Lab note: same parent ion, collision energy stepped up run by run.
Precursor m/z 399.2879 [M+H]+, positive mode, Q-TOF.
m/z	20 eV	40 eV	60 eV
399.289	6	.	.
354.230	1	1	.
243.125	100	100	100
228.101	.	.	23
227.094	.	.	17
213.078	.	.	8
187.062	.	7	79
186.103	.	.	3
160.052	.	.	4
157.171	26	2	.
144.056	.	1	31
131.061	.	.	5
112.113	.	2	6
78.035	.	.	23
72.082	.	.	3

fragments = 243.125 C13H15N4O+; 228.101 C12H12N4O+; 227.094 C12H11N4O+; 187.062 C9H7N4O+; 157.171 C9H21N2+; 144.056 C8H6N3+; 78.035 C5H4N+
formula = C22H34N6O
smiles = CN(C)CCN(C(=O)Nc1cc(C(C)(C)C)nn1-c1ccccn1)C1CCCC1
